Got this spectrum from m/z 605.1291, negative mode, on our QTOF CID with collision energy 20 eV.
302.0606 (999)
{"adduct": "[2M-H]-", "formula": "C14H13N3O3S", "precursor_ion": "C28H25N6O6S2-", "fragments": "302.0606 C14H12N3O3S-"}
